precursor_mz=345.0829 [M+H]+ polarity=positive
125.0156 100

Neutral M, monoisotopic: 344.0750. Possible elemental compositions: C15H12N4O6 (-0.2 ppm), C14H20Cl2F2O3 (-0.4 ppm), C18H17ClN2OS (+1.8 ppm), C12H18F2O7S (+4.3 ppm); 55 CHNOPSFCl formulas within 5 ppm. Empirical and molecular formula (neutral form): C18H17ClN2OS. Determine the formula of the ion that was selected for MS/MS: C18H18ClN2OS+. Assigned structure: c12c3c(sc1ncn(Cc1ccc(Cl)cc1)c2=O)CC(C)CC3. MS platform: Orbitrap ID-X. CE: 60% (normalized).
